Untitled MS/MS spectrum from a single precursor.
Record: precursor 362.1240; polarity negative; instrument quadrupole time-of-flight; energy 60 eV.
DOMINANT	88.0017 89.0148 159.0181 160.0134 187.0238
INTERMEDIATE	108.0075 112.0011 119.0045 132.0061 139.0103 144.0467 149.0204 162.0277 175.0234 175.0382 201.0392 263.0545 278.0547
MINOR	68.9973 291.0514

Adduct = [M-H]-
Formula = C17H16F3N5O
Smiles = CCOc1cccc(C2CC2Nc2ccc3nnc(C(F)(F)F)n3n2)c1
Name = N-[2-(3-ethoxyphenyl)cyclopropyl]-3-(trifluoromethyl)-[1,2,4]triazolo[4,3-b]pyridazin-6-amine
